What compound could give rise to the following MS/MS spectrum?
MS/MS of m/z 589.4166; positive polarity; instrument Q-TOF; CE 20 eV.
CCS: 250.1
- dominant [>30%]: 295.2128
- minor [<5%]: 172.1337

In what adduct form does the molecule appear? [2M+H]+
So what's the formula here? C15H26N4O2
In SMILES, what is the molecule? COCC1CN(Cc2nnc(C3CC3)n2C)CC(C)(C)O1
